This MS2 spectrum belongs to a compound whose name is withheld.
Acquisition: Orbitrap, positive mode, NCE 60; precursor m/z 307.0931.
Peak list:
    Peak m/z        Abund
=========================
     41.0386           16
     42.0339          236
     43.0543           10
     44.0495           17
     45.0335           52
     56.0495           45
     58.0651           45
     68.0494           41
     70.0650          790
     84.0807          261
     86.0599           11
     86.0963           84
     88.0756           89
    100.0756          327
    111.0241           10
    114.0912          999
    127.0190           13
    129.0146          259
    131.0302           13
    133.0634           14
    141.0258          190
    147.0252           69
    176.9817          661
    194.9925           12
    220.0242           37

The [M+H]+ assignment implies a neutral mass of 307.0931 - 1.0073 = 306.0858 Da.
Formula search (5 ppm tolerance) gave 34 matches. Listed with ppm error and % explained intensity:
C14H14N2O6 +2.1 ppm, 93%
C12H16F2N2O3S +2.8 ppm, 100%
C12H19FN2O2S2 -4.5 ppm, 81%
C9H15ClN6O4 +4.9 ppm, 87%
Formula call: C12H16F2N2O3S | +2.8 ppm | RDBE 5
The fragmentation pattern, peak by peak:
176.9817 C6H3F2O2S+, loss of C6H14N2O
114.0912 C6H12NO+, loss of C6H5F2NO2S
100.0756 C5H10NO+, loss of C7H7F2NO2S; methylene-morpholinium
88.0756 C4H10NO+, loss of C8H7F2NO2S
86.0963 C5H12N+, loss of C7H5F2NO3S
84.0807 C5H10N+, loss of C7H7F2NO3S
70.0650 C4H8N+, loss of C8H9F2NO3S
45.0335 C2H5O+, loss of C10H12F2N2O2S
42.0339 C2H4N+, loss of C10H13F2NO3S
Putative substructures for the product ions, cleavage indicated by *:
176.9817 *S(=O)(=O)c1c(F)cccc1F
114.0912 *CCN1CCOCC1
100.0756 *CN1CCOCC1
88.0756 *N1CCOCC1
The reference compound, O=S(=O)(NCCN1CCOCC1)c1c(F)cccc1F, has the formula C12H16F2N2O3S.
